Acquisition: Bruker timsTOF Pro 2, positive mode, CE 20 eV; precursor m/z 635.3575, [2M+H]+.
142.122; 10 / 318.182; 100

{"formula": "C17H23N3O3", "groups": "methoxy, secondary amine, benzene ring", "smiles": "COc1ccccc1-c1nnc(CNC2CCCCC2OC)o1"}
